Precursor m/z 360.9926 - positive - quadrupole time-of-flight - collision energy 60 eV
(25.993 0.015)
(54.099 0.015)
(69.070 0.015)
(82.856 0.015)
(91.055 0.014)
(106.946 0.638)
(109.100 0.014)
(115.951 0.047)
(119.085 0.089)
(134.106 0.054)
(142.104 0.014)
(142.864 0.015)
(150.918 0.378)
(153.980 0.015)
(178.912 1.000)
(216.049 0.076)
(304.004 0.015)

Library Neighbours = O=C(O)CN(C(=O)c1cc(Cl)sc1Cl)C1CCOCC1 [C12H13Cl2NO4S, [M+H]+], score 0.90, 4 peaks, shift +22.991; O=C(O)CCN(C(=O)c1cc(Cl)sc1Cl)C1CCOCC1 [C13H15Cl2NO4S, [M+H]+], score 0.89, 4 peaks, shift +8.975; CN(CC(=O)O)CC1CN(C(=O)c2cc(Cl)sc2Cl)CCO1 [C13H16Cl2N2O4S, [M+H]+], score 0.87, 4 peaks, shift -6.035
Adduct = [M+H]+
Neutral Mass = 359.9851
Candidate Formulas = C12H10Cl2N4O3S (+0.7 ppm), C7H5Cl2F3N8O2 (-3.2 ppm), C11H14Cl2O7S (+4.4 ppm); 150 CHNOPSFCl formulas within 10 ppm
Formula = C12H10Cl2N4O3S
Fragments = 178.912 C5HCl2OS+; 150.918 C4HCl2S+; 115.951 C4HClS+
Smiles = NC(=O)c1noc(C2CCCN2C(=O)c2cc(Cl)sc2Cl)n1
